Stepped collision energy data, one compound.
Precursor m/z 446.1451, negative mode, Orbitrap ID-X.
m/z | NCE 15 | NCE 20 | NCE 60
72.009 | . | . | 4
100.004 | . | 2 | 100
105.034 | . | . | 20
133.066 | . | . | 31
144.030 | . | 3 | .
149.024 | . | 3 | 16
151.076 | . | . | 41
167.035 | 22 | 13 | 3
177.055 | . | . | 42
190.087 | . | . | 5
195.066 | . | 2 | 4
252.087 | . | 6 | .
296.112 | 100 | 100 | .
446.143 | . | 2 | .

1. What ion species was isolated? [M-H]-
2. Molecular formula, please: C22H25NO9
3. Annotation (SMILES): Cc1cc(OC(=O)c2c(C)c(C)c(O)c(C)c2O)cc(O)c1C(=O)NC(C(=O)O)C(C)O
4. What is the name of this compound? 2-[[4-(2,4-dihydroxy-3,5,6-trimethylbenzoyl)oxy-2-hydroxy-6-methylbenzoyl]amino]-3-hydroxybutanoic acid
